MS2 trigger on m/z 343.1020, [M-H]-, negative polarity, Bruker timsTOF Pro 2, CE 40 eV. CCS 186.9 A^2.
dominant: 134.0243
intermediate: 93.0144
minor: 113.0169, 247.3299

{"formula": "C17H14F2N4O2", "fragments": "134.0243 C7H4NO2-; 93.0144 C6H2F-", "smiles": "O=C(Nc1cccc(OCCn2cncn2)c1)c1cc(F)cc(F)c1"}
